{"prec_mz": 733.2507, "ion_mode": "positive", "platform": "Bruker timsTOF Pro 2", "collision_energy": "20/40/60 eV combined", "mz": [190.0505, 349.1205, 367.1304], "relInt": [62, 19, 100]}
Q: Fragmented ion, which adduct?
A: [2M+H]+
Q: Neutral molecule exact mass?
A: 366.1216
Q: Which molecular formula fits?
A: C20H18N2O5
Q: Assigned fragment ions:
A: 367.1304 C20H19N2O5+, 190.0505 C10H8NO3+
Q: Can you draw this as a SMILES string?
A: CC1Oc2c(cccc2C(=O)N2CCc3cccc(C(=O)O)c3C2)NC1=O
